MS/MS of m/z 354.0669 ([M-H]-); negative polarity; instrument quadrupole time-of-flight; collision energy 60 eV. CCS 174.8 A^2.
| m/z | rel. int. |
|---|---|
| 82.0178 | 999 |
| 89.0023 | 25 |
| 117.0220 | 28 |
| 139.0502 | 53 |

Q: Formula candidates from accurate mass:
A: C14H7F2N9O (0.0 ppm), C15H15ClFN3O4 (+1.9 ppm), C10H21ClF2NO6P (-6.0 ppm), C12H16ClF6NO2 (-9.0 ppm); 112 CHNOPSFCl formulas within 10 ppm
Q: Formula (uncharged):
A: C15H15ClFN3O4
Q: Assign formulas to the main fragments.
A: 139.0502 C6H7N2O2-
Q: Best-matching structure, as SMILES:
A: COc1cc(Cl)c(F)c(C(=O)NC2COCC2Oc2cn[nH]c2)c1
